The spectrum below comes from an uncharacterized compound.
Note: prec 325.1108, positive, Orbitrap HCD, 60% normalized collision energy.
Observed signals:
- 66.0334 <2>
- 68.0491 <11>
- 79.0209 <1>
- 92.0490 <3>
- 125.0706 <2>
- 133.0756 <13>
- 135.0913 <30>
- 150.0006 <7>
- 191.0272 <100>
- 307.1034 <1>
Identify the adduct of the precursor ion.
[M+H]+
Determine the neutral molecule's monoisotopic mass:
324.1045
Which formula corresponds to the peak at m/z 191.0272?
C9H7N2OS+
Which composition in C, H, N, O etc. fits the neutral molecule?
C17H16N4OS
Structure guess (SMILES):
Cc1cc(C(=O)Nc2ccc3sc(C)nc3c2)nc(C2CC2)n1
